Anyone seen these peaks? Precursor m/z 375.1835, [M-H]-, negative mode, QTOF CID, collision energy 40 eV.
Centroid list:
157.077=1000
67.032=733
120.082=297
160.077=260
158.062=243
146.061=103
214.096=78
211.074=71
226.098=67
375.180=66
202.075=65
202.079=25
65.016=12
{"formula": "C22H24N4O2", "smiles": "N(C)(CC(=O)Nc1c(C)cccc1C)C(=O)c1ccc(Cn2cccn2)cc1"}
